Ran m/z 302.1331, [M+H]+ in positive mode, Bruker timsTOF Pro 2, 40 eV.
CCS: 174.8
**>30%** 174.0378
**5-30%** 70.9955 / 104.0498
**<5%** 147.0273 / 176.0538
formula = C16H19N3OS
smiles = CC(=O)N1CCN(Cc2csc(-c3ccccc3)n2)CC1
